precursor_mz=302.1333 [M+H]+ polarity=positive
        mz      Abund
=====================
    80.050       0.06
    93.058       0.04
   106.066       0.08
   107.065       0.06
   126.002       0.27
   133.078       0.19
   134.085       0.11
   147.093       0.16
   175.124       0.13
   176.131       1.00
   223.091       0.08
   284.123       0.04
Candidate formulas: C15H24ClNOS (-2.3 ppm), C16H19N3OS (+3.8 ppm), C11H25FNO3PS (-5.5 ppm); 31 CHNOPSFCl formulas within 10 ppm. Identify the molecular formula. C16H19N3OS. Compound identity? 1-(2-methyl-1,3-thiazole-4-carbonyl)-2-(pyridin-4-yl)azepane. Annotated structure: Cc1nc(C(=O)N2CCCCCC2c2ccncc2)cs1. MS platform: Bruker timsTOF Pro 2. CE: 40 eV. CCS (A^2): 174.0.
